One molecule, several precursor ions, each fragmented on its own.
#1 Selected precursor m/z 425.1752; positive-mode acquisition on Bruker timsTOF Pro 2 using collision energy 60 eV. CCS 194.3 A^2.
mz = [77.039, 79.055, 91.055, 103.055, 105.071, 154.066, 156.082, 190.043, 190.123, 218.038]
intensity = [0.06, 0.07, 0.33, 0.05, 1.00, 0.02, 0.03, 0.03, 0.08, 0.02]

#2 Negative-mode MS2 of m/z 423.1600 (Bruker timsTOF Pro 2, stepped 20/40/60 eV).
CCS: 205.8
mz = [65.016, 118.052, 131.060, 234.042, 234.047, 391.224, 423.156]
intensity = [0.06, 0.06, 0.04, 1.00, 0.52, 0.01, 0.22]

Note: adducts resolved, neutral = 424.1679 from 425.1752 as [M+H]+, 424.1673 from 423.1600 as [M-H]-.
FORMULA: C23H25ClN4O2
FRAGMENTS: from the [M+H]+ precursor, 190.123 C12H16NO+, 105.071 C8H9+, 91.055 C7H7+, 79.055 C6H7+, 77.039 C6H5+
SMILES: O=c1c(Cl)c(NCc2ccccc2CN2CCOCC2)cnn1Cc1ccccc1
